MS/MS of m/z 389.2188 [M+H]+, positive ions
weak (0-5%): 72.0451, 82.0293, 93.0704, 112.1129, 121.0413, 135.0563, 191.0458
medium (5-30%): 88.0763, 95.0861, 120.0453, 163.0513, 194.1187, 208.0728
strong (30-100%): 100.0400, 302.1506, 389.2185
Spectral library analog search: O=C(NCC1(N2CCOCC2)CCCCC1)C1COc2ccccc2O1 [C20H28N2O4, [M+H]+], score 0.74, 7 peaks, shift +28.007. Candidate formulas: C20H28N4O4 (+1.2 ppm), C17H29FN4O5 (-1.7 ppm), C13H25F5N8 (-1.8 ppm); 66 CHNOPSFCl formulas within 10 ppm. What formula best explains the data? C20H28N4O4. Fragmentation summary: 302.1506 C16H20N3O3+, 208.0728 C9H10N3O3+, 194.1187 C11H16NO2+, 191.0458 C9H7N2O3+, 163.0513 C8H7N2O2+, 95.0861 C7H11+, 88.0763 C4H10NO+, 82.0293 C4H4NO+. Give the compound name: 3-[3-(furan-2-yl)-1,2,4-oxadiazol-5-yl]-N-{[1-(morpholin-4-yl)cyclohexyl]methyl}propanamide. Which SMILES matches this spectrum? O=C(CCc1nc(-c2ccco2)no1)NCC1(N2CCOCC2)CCCCC1. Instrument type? Bruker timsTOF Pro 2. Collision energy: stepped 20/40/60 eV. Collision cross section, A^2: 184.1.
